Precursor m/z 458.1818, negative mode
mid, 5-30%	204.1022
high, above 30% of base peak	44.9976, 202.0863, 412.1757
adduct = [M+HCOO]-
formula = C23H27NO6
neutral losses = CH2O2 (formic acid from the adduct) to 412.1757
smiles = COc1ccccc1C1(C(=O)NCCC(O)c2ccc3c(c2)OCO3)CCOCC1
instrument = Orbitrap ID-X
collision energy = NCE 15/20/60 merged
